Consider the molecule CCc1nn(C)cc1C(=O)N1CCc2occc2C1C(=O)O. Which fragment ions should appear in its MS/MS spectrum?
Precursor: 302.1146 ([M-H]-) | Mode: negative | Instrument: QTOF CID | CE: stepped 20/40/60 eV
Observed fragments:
93.035;5 <C6H5O->
109.077;4 <C6H9N2->
120.045;3 <C7H6NO->
121.053;4 <C7H7NO->
148.041;4 <C8H6NO2->
152.082;8 <C7H10N3O->
214.133;3
230.131;8 <C13H16N3O->
258.125;100 <C14H16N3O2->
CCS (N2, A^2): 173.4
